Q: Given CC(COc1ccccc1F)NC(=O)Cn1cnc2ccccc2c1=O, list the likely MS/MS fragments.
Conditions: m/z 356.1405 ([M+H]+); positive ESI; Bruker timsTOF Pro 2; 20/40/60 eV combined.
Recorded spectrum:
strong (>30%): 356.1412 [C19H19FN3O3+] 147.0557 [C8H7N2O+]
medium (5-30%): 159.0557 [C9H7N2O+] 132.0447 [C8H6NO+] 187.0505 [C10H7N2O2+] 160.0630 [C9H8N2O+] 125.0400 [C7H6FO+] 129.0451 [C8H5N2+]
